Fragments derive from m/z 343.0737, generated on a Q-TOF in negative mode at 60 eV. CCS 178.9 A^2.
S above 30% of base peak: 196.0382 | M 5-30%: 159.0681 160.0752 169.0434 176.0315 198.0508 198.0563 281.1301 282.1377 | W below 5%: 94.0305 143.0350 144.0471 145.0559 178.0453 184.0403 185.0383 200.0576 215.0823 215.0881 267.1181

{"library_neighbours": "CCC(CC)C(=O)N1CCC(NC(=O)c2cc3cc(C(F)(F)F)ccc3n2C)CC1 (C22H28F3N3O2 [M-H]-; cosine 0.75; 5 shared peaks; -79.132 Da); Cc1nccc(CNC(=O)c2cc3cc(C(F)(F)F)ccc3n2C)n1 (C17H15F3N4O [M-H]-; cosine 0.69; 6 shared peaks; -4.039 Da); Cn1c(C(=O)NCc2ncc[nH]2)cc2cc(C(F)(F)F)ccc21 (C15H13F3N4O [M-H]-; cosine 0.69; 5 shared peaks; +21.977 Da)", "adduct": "[M-H]-", "neutral_mass": "344.0806", "formula": "C15H15F3N2O2S", "groups": "amide, benzene ring, indole, trifluoromethyl", "smiles": "Cn1c(C(=O)NC2CCS(=O)C2)cc2cc(C(F)(F)F)ccc21"}
